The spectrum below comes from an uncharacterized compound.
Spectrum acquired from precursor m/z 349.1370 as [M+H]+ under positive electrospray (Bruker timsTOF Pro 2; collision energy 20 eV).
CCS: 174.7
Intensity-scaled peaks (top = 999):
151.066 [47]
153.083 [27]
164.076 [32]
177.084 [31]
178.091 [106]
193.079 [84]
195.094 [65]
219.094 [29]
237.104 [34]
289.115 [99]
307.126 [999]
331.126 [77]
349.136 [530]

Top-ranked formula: C18H18F2N2O3
Substructures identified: lactam; alcohol; aniline nitrogen; benzene ring; aryl fluoride
Propose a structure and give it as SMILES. O=C1CCN(CC(O)COc2ccccc2F)c2ccc(F)cc2N1
